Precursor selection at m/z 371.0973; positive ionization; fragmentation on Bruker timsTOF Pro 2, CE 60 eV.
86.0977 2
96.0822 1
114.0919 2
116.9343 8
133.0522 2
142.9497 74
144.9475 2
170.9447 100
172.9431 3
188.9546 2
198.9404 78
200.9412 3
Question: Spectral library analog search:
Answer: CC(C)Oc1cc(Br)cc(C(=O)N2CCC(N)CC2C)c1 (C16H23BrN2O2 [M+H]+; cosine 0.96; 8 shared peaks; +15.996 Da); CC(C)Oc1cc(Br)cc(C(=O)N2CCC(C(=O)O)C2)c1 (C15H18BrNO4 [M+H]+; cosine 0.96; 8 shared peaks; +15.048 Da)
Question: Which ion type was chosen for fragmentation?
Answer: [M+H]+
Question: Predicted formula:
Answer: C16H23BrN2O3
Question: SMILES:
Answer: CC(C)Oc1cc(Br)cc(C(=O)NCC2CN(C)CCO2)c1
Question: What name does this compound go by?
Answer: 3-bromo-N-[(4-methylmorpholin-2-yl)methyl]-5-(propan-2-yloxy)benzamide
